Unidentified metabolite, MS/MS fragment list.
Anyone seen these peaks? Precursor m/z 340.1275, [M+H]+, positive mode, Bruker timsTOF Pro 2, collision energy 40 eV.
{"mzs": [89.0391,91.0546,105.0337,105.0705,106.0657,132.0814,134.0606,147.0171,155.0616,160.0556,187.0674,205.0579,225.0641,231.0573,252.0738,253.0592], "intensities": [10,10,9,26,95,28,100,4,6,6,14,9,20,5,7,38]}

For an [M+H]+ ion, the uncharged species has mass 340.1275 - 1.0073 = 339.1202 Da.
Against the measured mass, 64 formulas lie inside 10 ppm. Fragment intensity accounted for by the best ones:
C11H14FN9O3 -0.4 ppm, 98%
C17H20F2NO2P +0.7 ppm, 100%
C16H16F3N3O2 +2.2 ppm, 100%
C16H19F2N3OS -4.3 ppm, 99%
C14H21N5OS2 +4.3 ppm, 100%
Fragment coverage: C16H16F3N3O2 equals C14H21N5OS2. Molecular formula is C16H16F3N3O2 (+2.2 ppm, RDBE 9).
Key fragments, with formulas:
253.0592 C12H8F3N2O+, loss of C4H9NO
252.0738 C12H9F3N3+, loss of C4H8O2
225.0641 C11H8F3N2+, loss of C5H9NO2
147.0171 C5H2F3N2+, loss of C11H15NO2
134.0606 C8H8NO+, loss of C8H9F3N2O
106.0657 C7H8N+, loss of C9H9F3N2O2
105.0337 C7H5O+, loss of C9H12F3N3O; benzoyl
91.0546 C7H7+, loss of C9H10F3N3O2; benzyl/tropylium
89.0391 C7H5+, loss of C9H12F3N3O2
Answer: N-[(1r,3r)-3-hydroxycyclobutyl]-4-{[3-(trifluoromethyl)-1H-pyrazol-1-yl]methyl}benzamide; C16H16F3N3O2; O=C(NC1CC(O)C1)c1ccc(Cn2ccc(C(F)(F)F)n2)cc1
